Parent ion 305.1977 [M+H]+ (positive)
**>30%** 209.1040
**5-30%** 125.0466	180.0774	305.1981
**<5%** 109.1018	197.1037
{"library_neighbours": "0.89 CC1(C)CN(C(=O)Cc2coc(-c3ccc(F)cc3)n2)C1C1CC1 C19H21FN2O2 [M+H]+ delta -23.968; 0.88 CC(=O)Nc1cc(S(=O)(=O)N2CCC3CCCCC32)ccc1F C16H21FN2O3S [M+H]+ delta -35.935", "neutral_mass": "304.1899", "formula": "C16H24N4O2", "fragments": "209.1040 C9H13N4O2+; 180.0774 C8H10N3O2+; 125.0466 C4H5N4O+", "rdbe": "7", "smiles": "CC1(C)CN(C(=O)c2cn(C3CCOCC3)nn2)C1C1CC1", "instrument": "Bruker timsTOF Pro 2", "collision_energy": "20 eV", "ccs": "178.0"}
